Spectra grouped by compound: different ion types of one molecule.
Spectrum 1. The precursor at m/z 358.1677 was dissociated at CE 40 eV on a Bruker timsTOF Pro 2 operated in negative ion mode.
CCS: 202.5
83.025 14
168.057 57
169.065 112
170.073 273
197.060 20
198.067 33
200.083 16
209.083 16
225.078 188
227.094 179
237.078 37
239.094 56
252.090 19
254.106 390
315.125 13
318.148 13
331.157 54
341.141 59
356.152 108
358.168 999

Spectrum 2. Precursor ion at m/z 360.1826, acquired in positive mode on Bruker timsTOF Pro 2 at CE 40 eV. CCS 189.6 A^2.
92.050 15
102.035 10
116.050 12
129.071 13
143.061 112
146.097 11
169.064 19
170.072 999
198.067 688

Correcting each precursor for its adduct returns 359.1750 from 358.1677 as [M-H]-; 359.1753 from 360.1826 as [M+H]+.
Based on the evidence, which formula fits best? C21H21N5O. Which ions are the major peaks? from the [M-H]- precursor, 341.141 C21H17N4O-; 254.106 C13H12N5O-; 227.094 C12H11N4O-; 225.078 C12H9N4O-; 170.073 C10H8N3-. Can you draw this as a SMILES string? c1ccccc1C1CN(C(=O)c2cccc(Nc3cnccn3)c2)CC1N. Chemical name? N-{3-[(3S,4R)-3-amino-4-phenylpyrrolidine-1-carbonyl]phenyl}pyrazin-2-amine.
